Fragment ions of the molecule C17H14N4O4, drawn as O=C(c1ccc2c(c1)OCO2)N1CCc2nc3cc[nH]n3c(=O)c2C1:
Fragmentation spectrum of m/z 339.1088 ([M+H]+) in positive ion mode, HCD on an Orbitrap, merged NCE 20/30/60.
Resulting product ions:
65.0382 4
80.0491 2
121.0281 5
139.0387 3
146.0710 5
149.0231 100
162.0660 4
166.0498 3
174.0662 20
339.1088 24
